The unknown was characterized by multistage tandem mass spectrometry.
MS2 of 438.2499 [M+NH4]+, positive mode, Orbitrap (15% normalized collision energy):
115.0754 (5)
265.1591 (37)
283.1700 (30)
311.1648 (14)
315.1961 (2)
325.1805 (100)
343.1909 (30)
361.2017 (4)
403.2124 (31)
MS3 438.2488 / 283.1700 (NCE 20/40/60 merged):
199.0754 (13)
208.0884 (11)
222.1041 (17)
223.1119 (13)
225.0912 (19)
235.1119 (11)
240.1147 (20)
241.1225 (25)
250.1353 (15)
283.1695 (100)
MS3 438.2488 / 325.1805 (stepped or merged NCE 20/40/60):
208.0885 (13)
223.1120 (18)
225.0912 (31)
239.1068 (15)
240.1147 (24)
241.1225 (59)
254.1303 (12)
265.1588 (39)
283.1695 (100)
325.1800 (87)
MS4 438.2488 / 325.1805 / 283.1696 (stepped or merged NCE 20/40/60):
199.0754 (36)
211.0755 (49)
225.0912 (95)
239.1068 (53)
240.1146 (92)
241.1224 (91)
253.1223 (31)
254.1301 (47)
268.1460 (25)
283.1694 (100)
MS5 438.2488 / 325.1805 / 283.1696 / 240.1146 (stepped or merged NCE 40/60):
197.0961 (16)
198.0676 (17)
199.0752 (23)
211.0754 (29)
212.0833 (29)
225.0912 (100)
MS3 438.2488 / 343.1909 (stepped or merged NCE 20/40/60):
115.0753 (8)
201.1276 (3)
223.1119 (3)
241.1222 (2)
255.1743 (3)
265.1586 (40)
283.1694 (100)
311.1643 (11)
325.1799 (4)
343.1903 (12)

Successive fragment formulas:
C23H36NO7+, minus C4H13NO5 gives C19H23O2+
C23H36NO7+, minus C2H11NO4 gives C21H25O3+, minus C2H2O gives C19H23O2+, minus C3H7 gives C16H16O2+
C23H36NO7+, minus C2H9NO3 gives C21H27O4+
- What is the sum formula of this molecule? C23H32O7
- To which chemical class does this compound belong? Prenol lipids / Diterpenoids
- SMILES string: COC(=O)C1(C)CCC(O)C2(C)c3c(O)cc(C(C)C)cc3C(O)C(OC(C)=O)C12
